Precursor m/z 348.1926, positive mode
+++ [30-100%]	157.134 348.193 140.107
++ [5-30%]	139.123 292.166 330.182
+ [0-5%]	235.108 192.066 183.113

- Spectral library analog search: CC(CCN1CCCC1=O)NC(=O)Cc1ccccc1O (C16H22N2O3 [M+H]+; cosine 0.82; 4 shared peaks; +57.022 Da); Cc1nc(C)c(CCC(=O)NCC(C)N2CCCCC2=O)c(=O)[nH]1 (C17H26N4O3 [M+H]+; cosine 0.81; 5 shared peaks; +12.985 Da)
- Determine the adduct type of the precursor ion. [M+H]+
- Which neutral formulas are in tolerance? C18H25N3O4 (+2.4 ppm), C14H29F3NO3P (+4.6 ppm), C13H25F4N3O3 (+6.1 ppm), C19H26FN3S (+6.3 ppm); 34 CHNOPSFCl formulas within 10 ppm
- What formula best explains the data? C18H25N3O4
- Assign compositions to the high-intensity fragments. 330.182 C18H24N3O3+; 292.166 C15H22N3O3+; 235.108 C12H15N2O3+; 192.066 C10H10NO3+; 183.113 C9H15N2O2+; 157.134 C8H17N2O+; 140.107 C8H14NO+; 139.123 C8H15N2+
- Give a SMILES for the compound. N1(CCNC(=O)c2cc(NC(=O)CC)ccc2O)CCCCCC1=O
- Which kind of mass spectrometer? Bruker timsTOF Pro 2
- CE: 20 eV
- CCS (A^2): 176.4
